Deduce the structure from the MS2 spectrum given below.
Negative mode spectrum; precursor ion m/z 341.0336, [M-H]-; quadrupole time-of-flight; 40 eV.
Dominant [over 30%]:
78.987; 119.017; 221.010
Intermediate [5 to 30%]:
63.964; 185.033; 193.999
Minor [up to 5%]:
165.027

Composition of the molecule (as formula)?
C12H14ClF3N2O2S
Structure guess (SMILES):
CC(Nc1ncc(C(F)(F)F)cc1Cl)C1(S(C)(=O)=O)CC1
Compound:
3-chloro-N-[1-(1-methanesulfonylcyclopropyl)ethyl]-5-(trifluoromethyl)pyridin-2-amine
